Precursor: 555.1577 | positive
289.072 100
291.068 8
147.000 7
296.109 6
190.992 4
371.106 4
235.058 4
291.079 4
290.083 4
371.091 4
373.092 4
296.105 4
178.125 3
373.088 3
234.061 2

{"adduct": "[2M+Na]+", "neutral_mass": "266.0837", "formula": "C11H14N4O2S", "groups": "ester; thiophene", "smiles": "CC(C)(C)COC(=O)c1sccc1-n1cnnn1", "instrument": "Bruker timsTOF Pro 2", "collision_energy": "20 eV", "ccs": "237.4"}
